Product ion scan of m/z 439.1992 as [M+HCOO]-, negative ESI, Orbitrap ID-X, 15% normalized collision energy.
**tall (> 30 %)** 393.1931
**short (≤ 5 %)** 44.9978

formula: C22H26N4O3
smiles: O=C(CNC(=O)C1CCCN(C(=O)c2ccncc2)C1)NCCc1ccccc1
